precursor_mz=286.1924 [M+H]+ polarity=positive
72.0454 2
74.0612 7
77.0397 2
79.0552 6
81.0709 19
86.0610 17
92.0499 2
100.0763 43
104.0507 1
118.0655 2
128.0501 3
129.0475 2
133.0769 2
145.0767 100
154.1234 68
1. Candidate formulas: C7H24FN9S (-2.9 ppm), C17H23N3O (+3.5 ppm), C7H21F2N9O (+4.9 ppm), C10H20FN9 (+9.0 ppm); 11 CHNOPSFCl formulas within 10 ppm
2. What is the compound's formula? C17H23N3O
3. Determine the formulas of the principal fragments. 154.1234 C9H16NO+; 145.0767 C9H9N2+; 128.0501 C9H6N+; 100.0763 C5H10NO+; 86.0610 C4H8NO+; 81.0709 C6H9+; 79.0552 C6H7+; 74.0612 C3H8NO+
4. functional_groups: tertiary amine, benzene ring, morpholine, imidazole
5. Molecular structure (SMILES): Cn1c(CN2CCOCC2C2CCC2)nc2ccccc21
6. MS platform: Bruker timsTOF Pro 2
7. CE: 40 eV
8. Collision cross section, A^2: 169.4
